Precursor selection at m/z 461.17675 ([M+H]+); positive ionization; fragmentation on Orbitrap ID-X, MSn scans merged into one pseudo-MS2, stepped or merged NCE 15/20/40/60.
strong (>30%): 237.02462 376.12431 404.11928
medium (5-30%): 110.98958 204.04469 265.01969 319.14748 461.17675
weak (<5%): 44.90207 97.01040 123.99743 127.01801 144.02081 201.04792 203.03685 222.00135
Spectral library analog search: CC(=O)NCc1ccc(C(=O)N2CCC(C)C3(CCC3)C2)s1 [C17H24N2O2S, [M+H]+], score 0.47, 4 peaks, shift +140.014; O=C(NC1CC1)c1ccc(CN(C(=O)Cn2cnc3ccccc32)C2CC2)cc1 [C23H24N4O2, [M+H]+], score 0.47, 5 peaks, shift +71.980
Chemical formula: C23H29ClN4O2S
Does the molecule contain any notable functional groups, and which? amide, pyridine, thiophene, aryl chloride
Propose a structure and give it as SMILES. c1cc(CNc2cc(Cl)cnc2C)sc1C(=O)NC(CC1CCCC1)C(=O)NC1CC1
